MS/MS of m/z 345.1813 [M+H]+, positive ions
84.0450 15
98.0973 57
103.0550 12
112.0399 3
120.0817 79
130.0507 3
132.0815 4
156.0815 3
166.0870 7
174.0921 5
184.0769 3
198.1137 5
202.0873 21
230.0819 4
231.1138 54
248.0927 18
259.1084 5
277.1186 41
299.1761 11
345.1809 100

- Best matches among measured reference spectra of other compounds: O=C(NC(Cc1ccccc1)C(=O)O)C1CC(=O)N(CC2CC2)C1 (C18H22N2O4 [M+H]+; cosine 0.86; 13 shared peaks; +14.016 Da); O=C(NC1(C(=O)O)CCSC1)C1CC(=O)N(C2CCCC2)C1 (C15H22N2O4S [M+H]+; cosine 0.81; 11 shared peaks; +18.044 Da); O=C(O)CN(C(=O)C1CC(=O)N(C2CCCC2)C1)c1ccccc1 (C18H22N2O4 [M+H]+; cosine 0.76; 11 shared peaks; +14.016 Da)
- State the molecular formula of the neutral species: C19H24N2O4
- What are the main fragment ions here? 231.1138 C13H15N2O2+, 120.0817 C8H10N+, 98.0973 C6H12N+
- Motif-indicating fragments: 120.0817 = phenylalanine immonium
- SMILES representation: O=C(NC(Cc1ccccc1)C(=O)O)C1CC(=O)N(C2CCCC2)C1
- Instrument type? Bruker timsTOF Pro 2
- Energy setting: 20/40/60 eV combined
- Collision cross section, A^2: 181.8
